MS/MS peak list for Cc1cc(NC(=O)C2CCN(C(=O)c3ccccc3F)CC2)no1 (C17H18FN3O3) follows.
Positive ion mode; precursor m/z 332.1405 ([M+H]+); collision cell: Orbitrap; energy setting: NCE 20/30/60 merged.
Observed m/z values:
99.0551 7
113.0394 6
123.0238 100
206.0975 35
234.0927 31
332.1404 7
